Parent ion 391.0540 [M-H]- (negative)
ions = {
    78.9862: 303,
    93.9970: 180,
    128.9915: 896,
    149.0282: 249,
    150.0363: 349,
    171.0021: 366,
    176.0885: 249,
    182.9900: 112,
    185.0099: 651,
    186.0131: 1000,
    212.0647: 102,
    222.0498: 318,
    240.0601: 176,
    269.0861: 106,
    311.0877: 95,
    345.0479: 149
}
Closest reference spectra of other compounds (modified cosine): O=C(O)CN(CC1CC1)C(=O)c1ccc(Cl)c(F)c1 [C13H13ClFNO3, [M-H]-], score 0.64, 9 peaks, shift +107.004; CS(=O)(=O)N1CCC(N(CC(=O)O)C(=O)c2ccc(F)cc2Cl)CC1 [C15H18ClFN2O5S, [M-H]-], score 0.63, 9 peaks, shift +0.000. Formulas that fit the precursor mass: C15H18ClFN2O5S (+1.0 ppm), C13H14F6N2O3S (-4.2 ppm), C14H21N2O5PS2 (-4.3 ppm), C15H19Cl2FN4OS (-7.1 ppm), C13H17F4O7P (-9.0 ppm); 222 CHNOPSFCl formulas within 10 ppm. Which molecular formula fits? C15H18ClFN2O5S. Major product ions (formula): 222.0498 C12H10ClFN-; 186.0131 C8H6ClFNO-; 150.0363 C8H5FNO-; 128.9915 C6H3ClF-; 78.9862 CH3O2S-. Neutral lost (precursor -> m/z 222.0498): C3H7NO5S. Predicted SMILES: CS(=O)(=O)N1CCC(N(CC(=O)O)C(=O)c2ccc(F)c(Cl)c2)CC1. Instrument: Bruker timsTOF Pro 2. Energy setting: 40 eV. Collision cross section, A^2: 185.0.
